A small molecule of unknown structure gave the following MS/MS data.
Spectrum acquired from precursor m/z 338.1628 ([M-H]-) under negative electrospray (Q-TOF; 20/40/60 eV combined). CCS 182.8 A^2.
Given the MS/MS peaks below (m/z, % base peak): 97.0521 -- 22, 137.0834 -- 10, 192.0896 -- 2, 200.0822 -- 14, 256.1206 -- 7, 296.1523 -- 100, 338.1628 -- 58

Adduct [M-H]- -> M = 338.1628 + 1.0073 = 339.1701 Da
For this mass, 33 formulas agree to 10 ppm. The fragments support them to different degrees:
C18H21N5O2 +1.6 ppm, 100%
C13H22ClN9 +4.1 ppm, 100%
C17H25NO6 +5.6 ppm, 100%
Coverage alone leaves C18H21N5O2 and C13H22ClN9 tied. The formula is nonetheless C18H21N5O2 (+1.6 ppm, RDBE 11).
Which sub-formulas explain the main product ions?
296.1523 C16H18N5O-, loss of ketene (C2H2O)
256.1206 C13H14N5O-, loss of C5H6O
137.0834 C6H9N4-, loss of C12H11NO2
97.0521 C3H5N4-, loss of C15H15NO2
Structure: CC(=O)N1Cc2ccccc2CC1C(=O)Nc1nnc(C)n1C1CC1 (C18H21N5O2).
